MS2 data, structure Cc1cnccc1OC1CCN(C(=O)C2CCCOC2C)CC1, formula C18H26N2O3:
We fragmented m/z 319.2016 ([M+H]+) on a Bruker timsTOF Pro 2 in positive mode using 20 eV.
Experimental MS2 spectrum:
peak_mz=84.0813; y=70.7; id=C5H10N+
peak_mz=99.0815; y=2.9; id=C6H11O+
peak_mz=110.0608; y=100.0; id=C6H8NO+
peak_mz=127.0766; y=4.4; id=C7H11O2+
peak_mz=210.1499; y=38.2; id=C12H20NO2+
peak_mz=236.1294; y=14.0
peak_mz=319.2026; y=55.7; id=C18H27N2O3+
